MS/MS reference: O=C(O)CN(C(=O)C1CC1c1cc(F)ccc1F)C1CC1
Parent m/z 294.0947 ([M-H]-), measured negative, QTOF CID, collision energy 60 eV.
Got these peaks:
(158.041,62.0)  (133.046,29.8) [C9H6F-]  (132.038,59.4) [C9H5F-]  (125.041,12.2)  (113.022,28.8) [C6H3F2-]  (107.030,24.7) [C7H4F-]  (93.014,100.0) [C6H2F-]  (73.008,27.4) [C6H-]
